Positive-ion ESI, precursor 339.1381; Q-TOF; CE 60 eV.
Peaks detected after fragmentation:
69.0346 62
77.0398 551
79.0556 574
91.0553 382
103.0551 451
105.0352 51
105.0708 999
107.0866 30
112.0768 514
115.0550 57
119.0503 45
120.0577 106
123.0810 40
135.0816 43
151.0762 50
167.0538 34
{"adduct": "[M+H]+", "formula": "C16H22N2O4S", "smiles": "COc1c(C)cc(S(=O)(=O)N2CCN(C(=O)C3CC3)C2)cc1C"}
